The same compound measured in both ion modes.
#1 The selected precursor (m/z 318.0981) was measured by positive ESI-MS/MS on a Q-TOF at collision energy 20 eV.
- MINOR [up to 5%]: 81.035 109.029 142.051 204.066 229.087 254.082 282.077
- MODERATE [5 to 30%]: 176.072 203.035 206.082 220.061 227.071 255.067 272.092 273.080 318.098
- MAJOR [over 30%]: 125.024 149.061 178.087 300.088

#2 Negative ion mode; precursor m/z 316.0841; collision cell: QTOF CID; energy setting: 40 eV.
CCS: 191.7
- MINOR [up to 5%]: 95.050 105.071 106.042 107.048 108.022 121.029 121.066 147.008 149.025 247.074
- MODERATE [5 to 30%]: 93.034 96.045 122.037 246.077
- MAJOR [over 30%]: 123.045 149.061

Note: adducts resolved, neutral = 317.0908 from 318.0981 as [M+H]+; 317.0914 from 316.0841 as [M-H]-.
What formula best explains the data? C16H15NO6. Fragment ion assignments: from the [M+H]+ precursor, 300.088 C16H14NO5+; 272.092 C15H14NO4+; 178.087 C10H12NO2+; 149.061 C9H9O2+; 125.024 C6H5O3+. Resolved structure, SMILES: O=C(Cc1ccc2c(c1)OCCO2)NCc1ccc(C(=O)O)o1.
